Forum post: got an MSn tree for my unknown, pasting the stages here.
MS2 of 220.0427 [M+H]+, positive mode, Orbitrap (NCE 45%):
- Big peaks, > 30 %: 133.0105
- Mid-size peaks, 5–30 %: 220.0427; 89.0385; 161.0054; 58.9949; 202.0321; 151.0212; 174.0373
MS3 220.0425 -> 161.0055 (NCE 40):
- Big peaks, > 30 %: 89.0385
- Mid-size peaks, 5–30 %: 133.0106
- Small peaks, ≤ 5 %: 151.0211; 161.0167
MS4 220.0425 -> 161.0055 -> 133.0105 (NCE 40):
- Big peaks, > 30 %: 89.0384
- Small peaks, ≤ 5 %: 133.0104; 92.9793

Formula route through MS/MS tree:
C11H10NO2S+ -(C2H5NO)-> C9H5OS+ -(CO)-> C8H5S+
Elemental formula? C11H9NO2S
Molecular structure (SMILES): Cc1nc(C(=O)O)c(-c2ccccc2)s1
